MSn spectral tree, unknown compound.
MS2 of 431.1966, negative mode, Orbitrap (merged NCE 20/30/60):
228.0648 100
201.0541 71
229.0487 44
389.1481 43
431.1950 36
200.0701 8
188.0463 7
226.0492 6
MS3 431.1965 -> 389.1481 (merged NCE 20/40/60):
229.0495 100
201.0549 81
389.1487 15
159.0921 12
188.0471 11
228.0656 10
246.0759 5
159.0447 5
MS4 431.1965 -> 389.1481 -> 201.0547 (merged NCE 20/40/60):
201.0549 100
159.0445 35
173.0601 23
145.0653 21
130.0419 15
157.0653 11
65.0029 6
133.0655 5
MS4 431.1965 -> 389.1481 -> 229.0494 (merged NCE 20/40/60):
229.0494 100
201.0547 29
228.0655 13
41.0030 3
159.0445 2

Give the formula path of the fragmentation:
C26H27N2O4- -(C3H6)-> C23H21N2O4- -(C11H12N2O)-> C12H9O3-
C26H27N2O4- -(C3H6)-> C23H21N2O4- -(C10H12N2)-> C13H9O4-
- Which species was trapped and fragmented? [M-H]-
- Deduce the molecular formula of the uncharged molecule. C26H28N2O4
- Structure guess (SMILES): Cc1cc(=O)oc2cc(OC(C)C)c(CCC(=O)NCCc3c[nH]c4ccccc34)cc12
